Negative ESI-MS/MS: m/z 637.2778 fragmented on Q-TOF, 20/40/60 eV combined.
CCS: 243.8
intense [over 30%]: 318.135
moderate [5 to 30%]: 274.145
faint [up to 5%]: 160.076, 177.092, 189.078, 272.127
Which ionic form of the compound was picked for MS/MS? [2M-H]-
Mass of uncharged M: 319.1420
So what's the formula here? C17H21NO5
Molecular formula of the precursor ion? C34H41N2O10-
Which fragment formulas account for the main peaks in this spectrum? 318.135 C17H20NO5-; 274.145 C16H20NO3-; 272.127 C16H18NO3-; 177.092 C11H13O2-; 160.076 C10H10NO-
Can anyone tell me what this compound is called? (2R)-1-{4-[(oxolan-2-yl)methoxy]benzoyl}pyrrolidine-2-carboxylic acid
Structure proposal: O=C(O)C1CCCN1C(=O)c1ccc(OCC2CCCO2)cc1
